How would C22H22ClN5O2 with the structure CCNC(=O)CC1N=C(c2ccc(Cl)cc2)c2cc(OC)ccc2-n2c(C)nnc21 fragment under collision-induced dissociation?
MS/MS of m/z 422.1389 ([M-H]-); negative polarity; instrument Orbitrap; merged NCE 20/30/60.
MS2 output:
{"msms": [[252.0212,96],[296.0477,23],[321.0535,31],[336.0771,100],[422.1380,65]]}
